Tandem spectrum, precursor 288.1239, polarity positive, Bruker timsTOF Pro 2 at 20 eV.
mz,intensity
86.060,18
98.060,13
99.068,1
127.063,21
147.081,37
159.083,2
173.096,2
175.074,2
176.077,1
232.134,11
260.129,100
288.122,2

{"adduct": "[M+H-NH3]+", "neutral_mass": "304.1423", "precursor_ion": "C16H18NO4+", "neutral_losses": "CO (carbon monoxide) to 260.129", "formula": "C16H20N2O4", "rdbe": "8", "smiles": "N1(C(=O)COc2ccc3c(c2)CCC3)CCOCC1C(N)=O"}
